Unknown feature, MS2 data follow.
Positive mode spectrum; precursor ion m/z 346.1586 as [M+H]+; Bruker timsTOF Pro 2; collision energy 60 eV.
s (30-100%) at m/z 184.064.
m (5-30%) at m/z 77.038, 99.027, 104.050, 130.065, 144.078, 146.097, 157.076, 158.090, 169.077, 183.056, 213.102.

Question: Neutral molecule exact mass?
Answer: 345.1511
Question: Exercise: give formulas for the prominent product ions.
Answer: 213.102 C13H13N2O+; 184.064 C11H8N2O+; 183.056 C11H7N2O+; 169.077 C11H9N2+; 157.076 C10H9N2+; 99.027 C5H7S+; 77.038 C6H5+
Question: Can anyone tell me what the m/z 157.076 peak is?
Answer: C10H9N2+
Question: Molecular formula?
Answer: C18H23N3O2S
Question: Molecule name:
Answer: N-[(3-hydroxythiolan-3-yl)methyl]-1-phenyl-5-propyl-1H-pyrazole-4-carboxamide
Question: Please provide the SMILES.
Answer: CCCc1c(C(=O)NCC2(O)CCSC2)cnn1-c1ccccc1
